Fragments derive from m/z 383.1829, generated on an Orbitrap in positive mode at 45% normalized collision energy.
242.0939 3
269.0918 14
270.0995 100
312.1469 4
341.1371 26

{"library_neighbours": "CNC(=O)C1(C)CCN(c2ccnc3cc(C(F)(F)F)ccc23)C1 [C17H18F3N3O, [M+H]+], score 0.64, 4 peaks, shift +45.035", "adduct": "[M+H]+", "formula": "C19H22N6O3", "precursor_ion": "C19H23N6O3+", "fragments": "341.1371 C16H17N6O3+; 312.1469 C16H18N5O2+; 270.0995 C13H12N5O2+", "class": "Benzenoids > Phenol ethers", "smiles": "c12nc(-c3ncnn3C(C)C)cn1CCOc1cc(OC(C)C(N)=O)ccc1-2"}
